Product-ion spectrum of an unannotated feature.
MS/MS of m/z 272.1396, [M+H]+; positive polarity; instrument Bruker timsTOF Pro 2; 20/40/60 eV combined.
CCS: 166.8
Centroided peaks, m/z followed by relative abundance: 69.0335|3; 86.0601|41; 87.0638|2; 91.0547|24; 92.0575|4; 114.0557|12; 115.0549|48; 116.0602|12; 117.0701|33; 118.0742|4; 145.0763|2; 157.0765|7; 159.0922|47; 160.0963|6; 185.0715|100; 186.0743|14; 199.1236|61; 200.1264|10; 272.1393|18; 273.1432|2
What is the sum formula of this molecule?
C15H17N3O2
SMILES:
CC(C)(C(N)=O)c1nc(-c2ccc3c(c2)CCC3)no1
